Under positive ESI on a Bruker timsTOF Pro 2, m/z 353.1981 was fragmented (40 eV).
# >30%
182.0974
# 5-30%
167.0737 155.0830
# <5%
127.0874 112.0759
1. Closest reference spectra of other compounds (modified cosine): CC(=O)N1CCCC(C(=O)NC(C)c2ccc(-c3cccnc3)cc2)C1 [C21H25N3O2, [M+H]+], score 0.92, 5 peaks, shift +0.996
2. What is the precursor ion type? [M+H]+
3. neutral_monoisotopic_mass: 352.1899
4. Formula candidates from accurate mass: C20H24N4O2 (+2.5 ppm), C16H30ClFN2O3 (-5.9 ppm), C17H28N4O2S (-7.0 ppm); 38 CHNOPSFCl formulas within 10 ppm
5. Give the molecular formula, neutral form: C20H24N4O2
6. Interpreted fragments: 182.0974 C13H12N+, 167.0737 C12H9N+, 155.0830 C7H11N2O2+, 127.0874 C6H11N2O+
7. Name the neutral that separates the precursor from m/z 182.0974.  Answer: C7H13N3O2
8. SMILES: CC(NC(=O)C1CCCN(C(N)=O)C1)c1ccc(-c2cccnc2)cc1
